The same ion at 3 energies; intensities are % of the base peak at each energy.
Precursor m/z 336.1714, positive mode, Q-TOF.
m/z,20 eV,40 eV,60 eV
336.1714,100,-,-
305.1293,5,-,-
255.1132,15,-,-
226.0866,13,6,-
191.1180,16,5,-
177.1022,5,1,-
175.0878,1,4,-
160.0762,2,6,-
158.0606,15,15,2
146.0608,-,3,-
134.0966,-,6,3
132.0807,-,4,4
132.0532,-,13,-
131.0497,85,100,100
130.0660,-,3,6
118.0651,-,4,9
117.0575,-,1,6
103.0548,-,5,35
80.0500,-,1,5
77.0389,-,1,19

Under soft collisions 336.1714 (C20H22N3O2+) leads; under hard collisions 131.0497 (C9H7O+) leads.
Precursor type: [M+H]+
Identify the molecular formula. C20H21N3O2
What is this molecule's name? (4S,5R)-4-({[(1-benzofuran-3-yl)methyl]amino}methyl)-1-methyl-5-(pyridin-3-yl)pyrrolidin-2-one
Inferred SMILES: CN1C(=O)CC(CNCc2coc3ccccc23)C1c1cccnc1
